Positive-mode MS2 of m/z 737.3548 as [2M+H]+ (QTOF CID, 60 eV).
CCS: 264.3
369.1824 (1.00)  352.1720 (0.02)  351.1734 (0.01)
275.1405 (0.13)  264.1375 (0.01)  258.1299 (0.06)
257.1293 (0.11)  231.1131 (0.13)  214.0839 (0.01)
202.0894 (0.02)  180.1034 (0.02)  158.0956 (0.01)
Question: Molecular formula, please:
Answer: C21H24N2O4
Question: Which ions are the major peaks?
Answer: 369.1824 C21H25N2O4+; 275.1405 C15H19N2O3+; 231.1131 C13H15N2O2+
Question: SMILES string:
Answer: C(O)(COc1ccccc1)CN1CCc2c(cccc2N2CCOC2=O)C1
